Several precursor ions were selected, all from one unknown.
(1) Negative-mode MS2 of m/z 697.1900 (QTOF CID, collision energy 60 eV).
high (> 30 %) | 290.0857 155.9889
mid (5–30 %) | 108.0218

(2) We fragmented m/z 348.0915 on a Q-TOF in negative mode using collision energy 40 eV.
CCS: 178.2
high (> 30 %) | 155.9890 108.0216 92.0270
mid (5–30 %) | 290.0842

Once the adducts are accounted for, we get 349.0986 from 697.1900 as [2M-H]-; 349.0988 from 348.0915 as [M-H]-.
Formula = C17H19NO5S
Fragments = from the [2M-H]- precursor, 290.0857 C15H16NO3S-; 155.9889 C6H4O3S-
Smiles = Cc1ccc(C)c(N(C)S(=O)(=O)c2ccc(OCC(=O)O)cc2)c1
Name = 2-{4-[(2,5-dimethylphenyl)(methyl)sulfamoyl]phenoxy}acetic acid
